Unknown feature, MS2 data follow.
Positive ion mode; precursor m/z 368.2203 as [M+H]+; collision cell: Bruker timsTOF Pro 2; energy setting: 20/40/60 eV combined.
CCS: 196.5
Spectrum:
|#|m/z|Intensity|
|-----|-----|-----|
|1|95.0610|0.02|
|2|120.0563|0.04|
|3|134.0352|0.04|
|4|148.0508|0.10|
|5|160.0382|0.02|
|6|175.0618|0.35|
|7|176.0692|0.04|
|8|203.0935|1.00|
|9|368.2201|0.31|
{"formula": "C19H25N7O", "smiles": "CCn1cc(C(=O)N2CCC(c3c[nH]nc3C)CC2)c(-c2cnn(C)c2)n1", "name": "1-ethyl-1'-methyl-4-[4-(3-methyl-1H-pyrazol-4-yl)piperidine-1-carbonyl]-1H,1'H-3,4'-bipyrazole"}
